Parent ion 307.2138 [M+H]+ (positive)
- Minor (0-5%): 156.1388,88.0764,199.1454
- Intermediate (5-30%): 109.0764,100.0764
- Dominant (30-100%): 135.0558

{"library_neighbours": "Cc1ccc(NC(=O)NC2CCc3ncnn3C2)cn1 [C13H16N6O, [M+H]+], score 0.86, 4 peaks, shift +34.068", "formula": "C16H26N4O2", "fragments": "199.1454 C10H19N2O2+; 156.1388 C9H18NO+; 135.0558 C7H7N2O+; 109.0764 C6H9N2+; 100.0764 C5H10NO+; 88.0764 C4H10NO+", "groups": "tertiary amine; urea; pyridine; morpholine", "smiles": "Cc1cc(NC(=O)NCC(C(C)C)N2CCOCC2)ccn1", "name": "1-[3-methyl-2-(morpholin-4-yl)butyl]-3-(2-methylpyridin-4-yl)urea", "instrument": "Bruker timsTOF Pro 2", "collision_energy": "40 eV", "ccs": "177.5"}
